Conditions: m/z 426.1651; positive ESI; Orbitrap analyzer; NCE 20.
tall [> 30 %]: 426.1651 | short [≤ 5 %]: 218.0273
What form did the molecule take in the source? [M+H]+. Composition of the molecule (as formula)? C23H24FN3O2S. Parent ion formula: C23H25FN3O2S+. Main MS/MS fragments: 218.0273 C11H8NO2S+. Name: Fananserin. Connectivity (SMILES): O=S1(=O)c2cccc3cccc(c23)N1CCCN1CCN(c2ccc(F)cc2)CC1.
